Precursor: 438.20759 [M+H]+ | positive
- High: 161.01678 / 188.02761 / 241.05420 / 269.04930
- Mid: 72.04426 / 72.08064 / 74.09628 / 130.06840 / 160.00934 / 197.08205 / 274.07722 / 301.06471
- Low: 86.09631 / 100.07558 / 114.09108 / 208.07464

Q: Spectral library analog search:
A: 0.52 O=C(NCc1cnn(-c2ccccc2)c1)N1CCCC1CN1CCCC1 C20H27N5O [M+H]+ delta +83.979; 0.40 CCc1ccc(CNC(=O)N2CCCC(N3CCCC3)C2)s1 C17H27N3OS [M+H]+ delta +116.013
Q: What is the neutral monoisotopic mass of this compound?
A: 437.1998
Q: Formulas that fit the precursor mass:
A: C11H32FN9O4S2 (+0.1 ppm), C22H27N7OS (+1.2 ppm), C24H33F2NS2 (-4.4 ppm); 66 CHNOPSFCl formulas within 5 ppm
Q: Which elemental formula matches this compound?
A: C22H27N7OS
Q: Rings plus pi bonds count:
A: 13
Q: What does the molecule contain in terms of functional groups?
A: amide, thioether, benzene ring, pyrazole, pyrimidine
Q: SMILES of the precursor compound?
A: CCN(CC)C(=O)CSc1nc2ccccc2c2nc(CCn3nc(C)cc3C)nn12
Q: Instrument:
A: Orbitrap ID-X
Q: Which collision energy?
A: NCE 60%
